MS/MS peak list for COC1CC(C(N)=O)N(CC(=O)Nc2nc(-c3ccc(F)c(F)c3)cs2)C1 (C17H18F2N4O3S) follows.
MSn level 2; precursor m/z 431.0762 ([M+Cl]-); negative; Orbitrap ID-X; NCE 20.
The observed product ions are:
over 30%: 211.014 395.099 183.077
5 to 30%: 44.998
